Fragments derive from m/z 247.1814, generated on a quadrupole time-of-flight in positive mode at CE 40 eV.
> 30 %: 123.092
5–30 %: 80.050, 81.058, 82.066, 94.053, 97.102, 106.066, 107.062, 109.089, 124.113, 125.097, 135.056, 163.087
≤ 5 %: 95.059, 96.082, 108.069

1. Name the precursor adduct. [M+H]+
2. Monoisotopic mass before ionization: 246.1732
3. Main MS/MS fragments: 125.097 C8H13O+; 124.113 C8H14N+; 123.092 C7H11N2+; 97.102 C7H13+; 80.050 C5H6N+
4. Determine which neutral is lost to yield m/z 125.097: C7H10N2
5. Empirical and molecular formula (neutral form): C15H22N2O
6. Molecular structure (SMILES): C(=O)(C1C(C)(C)C1(C)C)N(CC)c1cccnc1
